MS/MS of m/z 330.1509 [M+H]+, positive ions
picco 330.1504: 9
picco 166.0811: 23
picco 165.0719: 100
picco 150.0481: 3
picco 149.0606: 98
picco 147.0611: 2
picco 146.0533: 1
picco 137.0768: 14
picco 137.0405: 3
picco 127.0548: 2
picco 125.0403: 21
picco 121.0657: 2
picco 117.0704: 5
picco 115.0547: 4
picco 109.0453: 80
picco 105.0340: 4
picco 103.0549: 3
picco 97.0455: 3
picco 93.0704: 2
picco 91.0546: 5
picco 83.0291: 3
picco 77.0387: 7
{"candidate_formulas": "C19H20FNO3 (+2.7 ppm), C15H19N7S (+4.1 ppm), C17H20ClN5 (+8.8 ppm); 44 CHNOPSFCl formulas within 10 ppm", "formula": "C19H20FNO3", "fragments": "166.0811 C10H11FO+, 165.0719 C10H10FO+, 137.0768 C9H10F+, 125.0403 C7H6FO+, 109.0453 C7H6F+", "smiles": "Fc1ccc2c(c1)C(NCc1cccc3c1OCCO3)CCCO2", "instrument": "Bruker timsTOF Pro 2", "collision_energy": "20/40/60 eV combined", "ccs": "174.2"}
